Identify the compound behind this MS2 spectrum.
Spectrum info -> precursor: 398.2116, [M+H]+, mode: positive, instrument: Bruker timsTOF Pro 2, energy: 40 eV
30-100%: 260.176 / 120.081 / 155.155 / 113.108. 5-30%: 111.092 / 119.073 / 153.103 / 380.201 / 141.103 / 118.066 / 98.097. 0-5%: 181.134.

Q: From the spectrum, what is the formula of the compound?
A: C19H31N3O4S
Q: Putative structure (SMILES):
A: OC(C)(C)CN1CCN(C(=O)CN(c2ccccc2C)S(C)(=O)=O)CC1C
